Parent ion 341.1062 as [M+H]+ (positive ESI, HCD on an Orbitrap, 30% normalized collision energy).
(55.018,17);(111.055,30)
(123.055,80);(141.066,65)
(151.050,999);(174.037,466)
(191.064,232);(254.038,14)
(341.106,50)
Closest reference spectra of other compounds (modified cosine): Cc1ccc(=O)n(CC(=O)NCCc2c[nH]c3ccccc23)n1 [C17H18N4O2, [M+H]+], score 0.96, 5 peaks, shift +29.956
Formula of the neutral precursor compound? C17H16N4O2S
What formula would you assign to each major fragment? 191.064 C10H11N2S+; 174.037 C10H8NS+; 151.050 C7H7N2O2+; 123.055 C6H7N2O+
Identify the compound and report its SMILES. Cc1cc(=O)n(CC(=O)NCc2cccnc2-c2cccs2)cn1
